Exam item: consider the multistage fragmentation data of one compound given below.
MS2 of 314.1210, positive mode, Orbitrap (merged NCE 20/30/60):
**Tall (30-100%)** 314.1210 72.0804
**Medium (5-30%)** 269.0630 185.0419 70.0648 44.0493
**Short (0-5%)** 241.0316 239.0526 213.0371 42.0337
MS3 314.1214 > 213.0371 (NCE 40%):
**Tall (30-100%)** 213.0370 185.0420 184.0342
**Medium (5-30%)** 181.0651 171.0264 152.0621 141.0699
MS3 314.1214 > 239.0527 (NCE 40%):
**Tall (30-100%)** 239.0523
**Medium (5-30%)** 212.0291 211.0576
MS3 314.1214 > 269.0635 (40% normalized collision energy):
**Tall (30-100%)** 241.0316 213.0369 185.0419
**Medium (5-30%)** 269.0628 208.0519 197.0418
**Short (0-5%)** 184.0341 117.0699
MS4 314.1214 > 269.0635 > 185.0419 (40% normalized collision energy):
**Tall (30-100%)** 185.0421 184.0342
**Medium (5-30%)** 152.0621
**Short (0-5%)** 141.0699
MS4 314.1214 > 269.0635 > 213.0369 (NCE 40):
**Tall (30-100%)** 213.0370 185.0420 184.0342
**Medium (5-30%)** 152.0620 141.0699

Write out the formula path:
C18H20NO2S+ -(C5H11NO)-> C13H9OS+
C18H20NO2S+ -(C3H9NO)-> C15H11OS+
C18H20NO2S+ -(C2H7N)-> C16H13O2S+ -(C4H4O2)-> C12H9S+
C18H20NO2S+ -(C2H7N)-> C16H13O2S+ -(C3H4O)-> C13H9OS+
{"adduct": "[M+H]+", "formula": "C18H19NO2S", "name": "7-[2-(dimethylamino)ethoxy]dibenzo[b,f]thiepin-10(11H)-one", "smiles": "CN(C)CCOc1ccc2c(c1)Sc1ccccc1CC2=O"}
